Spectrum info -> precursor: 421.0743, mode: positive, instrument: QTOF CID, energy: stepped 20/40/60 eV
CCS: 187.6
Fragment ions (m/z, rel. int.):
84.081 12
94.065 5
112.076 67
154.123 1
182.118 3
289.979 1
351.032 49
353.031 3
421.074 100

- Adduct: [M+H]+
- What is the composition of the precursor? C17H21BrF3N2O2+
- Which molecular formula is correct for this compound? C17H20BrF3N2O2
- Number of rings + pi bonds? 7
- Functional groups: amide, benzene ring, piperidine, trifluoromethyl, aryl bromide
- Predicted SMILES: FC(F)(F)c1cc(Br)ccc1NC(=O)C1CCN(C(=O)C(C)C)CC1
